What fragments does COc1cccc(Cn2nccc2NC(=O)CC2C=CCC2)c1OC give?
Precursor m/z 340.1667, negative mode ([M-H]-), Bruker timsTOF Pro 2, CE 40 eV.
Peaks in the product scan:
big peaks: 185.0594; 186.0678; 202.0627; 108.0206; 294.1244
mid-size peaks: 184.0519; 201.0548; 202.0984; 200.0837; 216.0764; 324.1338; 94.0418; 133.0409; 172.0883; 82.0410; 340.1666
Collision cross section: 186.1
